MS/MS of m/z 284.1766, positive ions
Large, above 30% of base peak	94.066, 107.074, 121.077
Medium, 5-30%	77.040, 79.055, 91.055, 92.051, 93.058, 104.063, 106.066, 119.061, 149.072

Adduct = [M+H]+
Candidate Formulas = C14H22FN3O2 (-1.0 ppm), C15H26NO2P (-2.8 ppm), C17H21N3O (+3.0 ppm); 14 CHNOPSFCl formulas within 10 ppm
Formula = C17H21N3O
Precursor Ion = C17H22N3O+
Fragments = 149.072 C8H9N2O+, 121.077 C7H9N2+, 107.074 C7H9N+, 106.066 C7H8N+, 94.066 C6H8N+, 93.058 C6H7N+, 91.055 C7H7+, 77.040 C6H5+
Smiles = CCc1ccc(CNC(=O)NCc2ccncc2C)cc1
Instrument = Bruker timsTOF Pro 2
Collision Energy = 60 eV
Ccs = 174.9
